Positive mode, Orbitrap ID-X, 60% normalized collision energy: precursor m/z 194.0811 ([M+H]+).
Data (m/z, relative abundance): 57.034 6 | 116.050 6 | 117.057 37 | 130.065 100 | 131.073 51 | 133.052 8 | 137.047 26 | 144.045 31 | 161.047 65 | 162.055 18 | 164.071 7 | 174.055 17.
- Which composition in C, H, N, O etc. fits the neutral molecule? C10H11NO3
- Give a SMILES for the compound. O=C(O)c1ccnc(C2CCCO2)c1
